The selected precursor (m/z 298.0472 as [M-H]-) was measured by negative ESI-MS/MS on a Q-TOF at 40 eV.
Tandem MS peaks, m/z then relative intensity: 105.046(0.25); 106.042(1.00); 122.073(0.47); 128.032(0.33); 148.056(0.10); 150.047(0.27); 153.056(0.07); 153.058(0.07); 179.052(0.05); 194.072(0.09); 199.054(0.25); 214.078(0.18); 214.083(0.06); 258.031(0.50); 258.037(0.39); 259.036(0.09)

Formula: C12H11F2N3O2S
Smiles: Cc1cc(C)nc(NS(=O)(=O)c2cccc(F)c2F)n1
